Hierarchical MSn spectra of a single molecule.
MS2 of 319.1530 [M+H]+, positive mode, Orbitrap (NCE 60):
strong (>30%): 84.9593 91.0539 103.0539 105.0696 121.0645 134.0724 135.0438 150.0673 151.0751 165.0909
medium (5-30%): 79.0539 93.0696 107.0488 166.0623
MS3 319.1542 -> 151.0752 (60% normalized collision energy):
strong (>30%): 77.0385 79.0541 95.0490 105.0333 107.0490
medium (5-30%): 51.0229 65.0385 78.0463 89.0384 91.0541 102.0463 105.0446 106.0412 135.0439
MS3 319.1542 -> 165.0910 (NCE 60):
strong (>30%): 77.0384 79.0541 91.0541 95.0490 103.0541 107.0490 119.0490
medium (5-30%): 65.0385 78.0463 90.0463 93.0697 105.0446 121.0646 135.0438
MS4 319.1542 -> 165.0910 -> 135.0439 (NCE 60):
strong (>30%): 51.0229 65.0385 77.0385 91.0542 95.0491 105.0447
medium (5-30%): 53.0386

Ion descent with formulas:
C18H23O5+ -(C9H12O3)-> C9H11O2+
C18H23O5+ -(C8H10O3)-> C10H13O2+ -(C2H6)-> C8H7O2+
Formula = C18H22O5
Name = Chrysotoxine
Smiles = COc1ccc(CCc2cc(OC)c(O)c(OC)c2)cc1OC
Main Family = Orchidaceae
